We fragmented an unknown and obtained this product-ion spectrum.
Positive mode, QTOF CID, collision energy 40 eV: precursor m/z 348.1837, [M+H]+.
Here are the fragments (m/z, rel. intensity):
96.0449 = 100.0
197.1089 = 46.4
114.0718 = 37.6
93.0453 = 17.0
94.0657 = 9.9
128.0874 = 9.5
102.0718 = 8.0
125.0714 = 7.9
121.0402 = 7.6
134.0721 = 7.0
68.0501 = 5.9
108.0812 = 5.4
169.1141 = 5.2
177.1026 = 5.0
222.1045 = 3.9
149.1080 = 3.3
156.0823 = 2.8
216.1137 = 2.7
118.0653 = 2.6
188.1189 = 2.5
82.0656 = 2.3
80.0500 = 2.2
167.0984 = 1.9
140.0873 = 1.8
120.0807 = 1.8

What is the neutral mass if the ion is [M+H]+? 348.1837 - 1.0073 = 347.1764 Da.
Note: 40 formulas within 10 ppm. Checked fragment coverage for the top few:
C14H23F2N5O3 -1.4 ppm, 95%
C17H22FN5O2 +1.9 ppm, 98%
C14H26FN5O2S -7.8 ppm, 95%
Top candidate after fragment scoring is C17H22FN5O2 at +1.9 ppm with RDBE 9.
Fragments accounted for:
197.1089 C10H14FN2O+, loss of C7H9N3O
128.0874 C7H11FN+, loss of C10H12N4O2
125.0714 C6H9N2O+, loss of C11H14FN3O
114.0718 C6H9FN+, loss of C11H14N4O2
102.0718 C5H9FN+, loss of C12H14N4O2
96.0449 C5H6NO+, loss of C12H17FN4O
68.0501 C4H6N+, loss of C13H17FN4O2
Cleavage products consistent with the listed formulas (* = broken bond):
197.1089 *CC1CC(F)CN1Cc1cc(C)no1
125.0714 *CN(*)Cc1cc(C)no1
114.0718 *CC1CC(F)CN1C*
96.0449 *Cc1cc(C)no1
Compound: Cc1cnc(C(=O)N(C)CC2CC(F)CN2Cc2cc(C)no2)cn1; Formula: C17H22FN5O2
